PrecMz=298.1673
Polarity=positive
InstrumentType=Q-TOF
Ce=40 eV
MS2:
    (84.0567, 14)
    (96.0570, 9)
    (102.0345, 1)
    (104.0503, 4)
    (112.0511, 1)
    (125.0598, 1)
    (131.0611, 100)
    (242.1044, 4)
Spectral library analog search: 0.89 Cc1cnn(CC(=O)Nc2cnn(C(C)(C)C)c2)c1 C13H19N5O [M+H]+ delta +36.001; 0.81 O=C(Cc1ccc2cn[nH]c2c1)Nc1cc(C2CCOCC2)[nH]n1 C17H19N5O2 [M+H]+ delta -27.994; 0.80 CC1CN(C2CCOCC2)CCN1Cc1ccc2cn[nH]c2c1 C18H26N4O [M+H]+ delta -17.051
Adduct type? [M+H]+
Formula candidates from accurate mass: C13H20FN5O2 (-0.3 ppm), C16H19N5O (+3.6 ppm), C8H23N7O3S (+5.8 ppm); 19 CHNOPSFCl formulas within 10 ppm
Assigned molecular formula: C16H19N5O
Peak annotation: 242.1044 C12H12N5O+; 131.0611 C8H7N2+; 104.0503 C7H6N+; 96.0570 C4H6N3+; 84.0567 C3H6N3+
Inferred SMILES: CC(C)(C)n1cc(NC(=O)CNc2ccc(C#N)cc2)cn1
